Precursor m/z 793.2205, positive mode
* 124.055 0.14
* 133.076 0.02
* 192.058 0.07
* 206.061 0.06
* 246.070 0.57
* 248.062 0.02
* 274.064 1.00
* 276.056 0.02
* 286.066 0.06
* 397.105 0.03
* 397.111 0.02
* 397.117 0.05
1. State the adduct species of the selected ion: [2M+H]+
2. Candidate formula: C20H17FN4O2S
3. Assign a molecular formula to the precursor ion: C40H35F2N8O4S2+
4. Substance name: N-(5-benzyl-1,3,4-thiadiazol-2-yl)-1-(2-fluorophenyl)-5-oxopyrrolidine-3-carboxamide
5. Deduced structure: O=C(Nc1nnc(Cc2ccccc2)s1)C1CC(=O)N(c2ccccc2F)C1
6. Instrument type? Bruker timsTOF Pro 2
7. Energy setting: 60 eV
8. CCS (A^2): 279.4
